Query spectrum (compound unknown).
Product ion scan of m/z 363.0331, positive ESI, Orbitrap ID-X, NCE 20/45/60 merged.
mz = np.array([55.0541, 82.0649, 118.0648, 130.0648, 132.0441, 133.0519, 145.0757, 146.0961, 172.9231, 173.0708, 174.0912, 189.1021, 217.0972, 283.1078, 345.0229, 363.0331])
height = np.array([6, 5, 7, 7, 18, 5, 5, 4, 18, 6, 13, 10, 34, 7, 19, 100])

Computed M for [M+H]+: 363.0331 - 1.0073 = 362.0258
Elemental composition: C16H15BrN2O3, -2.2 ppm, RDBE 10.
Working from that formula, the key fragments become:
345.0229 C16H14BrN2O2+, loss of water (H2O)
217.0972 C12H13N2O2+, loss of C4H3BrO
174.0912 C11H12NO+, loss of C5H4BrNO2
172.9231 C5H2BrO2+, loss of C11H14N2O
132.0441 C8H6NO+, loss of C8H10BrNO2
Annotation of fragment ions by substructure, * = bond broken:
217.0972 *C(=O)Nc1cccc(N2CCCCC2=O)c1
174.0912 *c1cccc(N2CCCCC2=O)c1
172.9231 *C(=O)c1ccc(Br)o1
The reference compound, O=C(Nc1cccc(N2CCCCC2=O)c1)c1ccc(Br)o1, has the formula C16H15BrN2O3.
